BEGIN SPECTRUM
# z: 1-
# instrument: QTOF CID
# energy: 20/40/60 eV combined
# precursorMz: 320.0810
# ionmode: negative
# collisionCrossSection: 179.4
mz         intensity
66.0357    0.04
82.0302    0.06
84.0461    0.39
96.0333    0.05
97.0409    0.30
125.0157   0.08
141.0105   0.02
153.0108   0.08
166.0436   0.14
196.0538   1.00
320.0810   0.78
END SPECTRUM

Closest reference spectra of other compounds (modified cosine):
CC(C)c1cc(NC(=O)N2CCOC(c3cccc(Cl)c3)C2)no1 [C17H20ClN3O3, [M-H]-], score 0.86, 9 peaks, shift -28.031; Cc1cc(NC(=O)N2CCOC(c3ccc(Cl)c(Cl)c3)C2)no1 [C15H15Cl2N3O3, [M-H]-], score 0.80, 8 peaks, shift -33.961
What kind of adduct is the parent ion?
[M-H]-
Mass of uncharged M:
321.0880
Formula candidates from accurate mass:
C15H16ClN3O3 (+0.8 ppm), C10H19ClF3N3OS (-2.1 ppm), C8H18F3N5OS2 (-6.9 ppm); 67 CHNOPSFCl formulas within 10 ppm
Which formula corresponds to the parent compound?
C15H16ClN3O3
Annotate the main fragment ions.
196.0538 C10H11ClNO-; 97.0409 C4H5N2O-; 84.0461 C4H6NO-
Annotation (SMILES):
Cc1cc(NC(=O)N2CCOC(c3ccccc3Cl)C2)no1
